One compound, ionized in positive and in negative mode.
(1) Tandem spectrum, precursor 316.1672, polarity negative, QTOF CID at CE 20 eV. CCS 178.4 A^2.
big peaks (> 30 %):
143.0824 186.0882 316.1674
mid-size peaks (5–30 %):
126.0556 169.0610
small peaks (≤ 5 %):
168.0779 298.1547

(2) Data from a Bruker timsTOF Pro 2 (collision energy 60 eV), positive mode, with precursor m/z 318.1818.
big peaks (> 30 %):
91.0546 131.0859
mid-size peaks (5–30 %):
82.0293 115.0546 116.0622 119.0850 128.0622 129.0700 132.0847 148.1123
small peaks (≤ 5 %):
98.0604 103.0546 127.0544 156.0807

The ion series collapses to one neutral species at 317.1745 from 316.1672 as [M-H]-, 317.1745 from 318.1818 as [M+H]+.
Question: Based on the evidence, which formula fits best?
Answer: C17H23N3O3
Question: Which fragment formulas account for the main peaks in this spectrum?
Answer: from the [M+H]+ precursor, 131.0859 C10H11+, 129.0700 C10H9+, 119.0850 C9H11+, 116.0622 C9H8+, 91.0546 C7H7+
Question: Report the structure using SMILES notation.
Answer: NC(=O)C1CCC(CNC(=O)N2CCc3ccccc3CC2)O1
